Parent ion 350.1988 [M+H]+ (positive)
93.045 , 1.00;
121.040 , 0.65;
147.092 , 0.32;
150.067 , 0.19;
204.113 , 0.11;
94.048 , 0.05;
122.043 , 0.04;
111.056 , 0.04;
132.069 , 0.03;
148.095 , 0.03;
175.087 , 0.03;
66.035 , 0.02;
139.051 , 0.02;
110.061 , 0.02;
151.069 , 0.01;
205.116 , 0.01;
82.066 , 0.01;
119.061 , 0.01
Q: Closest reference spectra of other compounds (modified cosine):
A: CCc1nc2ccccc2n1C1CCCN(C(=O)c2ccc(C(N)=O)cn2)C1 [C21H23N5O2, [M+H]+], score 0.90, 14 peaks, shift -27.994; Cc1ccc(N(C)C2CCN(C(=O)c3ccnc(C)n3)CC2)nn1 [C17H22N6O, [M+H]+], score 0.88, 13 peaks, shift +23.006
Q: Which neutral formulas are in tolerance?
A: C16H31NO5S (-2.2 ppm), C20H23N5O (+3.6 ppm), C12H24F5N5O (+4.1 ppm), C14H28ClN5O3 (+9.9 ppm); 27 CHNOPSFCl formulas within 10 ppm
Q: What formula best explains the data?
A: C20H23N5O
Q: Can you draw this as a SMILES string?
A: CCc1nc2ccccc2n1C1CCN(C(=O)c2cnc(C)cn2)CC1
Q: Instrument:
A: Bruker timsTOF Pro 2
Q: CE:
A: 40 eV
